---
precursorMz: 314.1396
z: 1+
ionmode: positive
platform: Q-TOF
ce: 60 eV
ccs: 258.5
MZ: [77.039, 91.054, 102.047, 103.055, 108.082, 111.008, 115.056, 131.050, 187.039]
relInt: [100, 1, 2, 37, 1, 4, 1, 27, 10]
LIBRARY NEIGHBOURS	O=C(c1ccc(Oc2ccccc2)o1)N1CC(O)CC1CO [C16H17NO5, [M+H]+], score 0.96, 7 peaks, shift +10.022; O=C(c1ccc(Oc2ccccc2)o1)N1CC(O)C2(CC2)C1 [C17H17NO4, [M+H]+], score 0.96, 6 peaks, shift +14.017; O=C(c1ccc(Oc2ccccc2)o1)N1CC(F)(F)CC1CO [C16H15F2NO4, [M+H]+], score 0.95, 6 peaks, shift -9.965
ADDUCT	[M+H]+
NEUTRAL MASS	313.1314
CANDIDATE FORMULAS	C18H19NO4 (+2.9 ppm), C9H24N5O3PS (-4.5 ppm), C10H23N3O6S (+5.0 ppm), C12H20N5O3P (+6.2 ppm); 35 CHNOPSFCl formulas within 10 ppm
FORMULA	C18H19NO4
FRAGMENTS	187.039 C11H7O3+, 131.050 C9H7O+, 111.008 C5H3O3+, 77.039 C6H5+
DIAGNOSTIC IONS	77.039 = phenyl
SMILES	O=C(c1ccc(Oc2ccccc2)o1)N1CCC(O)(C2CC2)C1
